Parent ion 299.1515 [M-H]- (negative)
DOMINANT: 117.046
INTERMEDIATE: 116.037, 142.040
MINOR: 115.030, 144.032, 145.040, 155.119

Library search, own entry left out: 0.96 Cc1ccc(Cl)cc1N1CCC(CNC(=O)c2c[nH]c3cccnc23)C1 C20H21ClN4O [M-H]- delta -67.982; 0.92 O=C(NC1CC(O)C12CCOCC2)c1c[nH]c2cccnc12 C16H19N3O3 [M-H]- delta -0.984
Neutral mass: 300.1586
Elemental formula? C16H20N4O2
SMILES: CCC1(CC)CNC(=O)C1NC(=O)c1c[nH]c2ncccc12
Instrument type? Bruker timsTOF Pro 2
Energy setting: 60 eV
CCS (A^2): 177.2
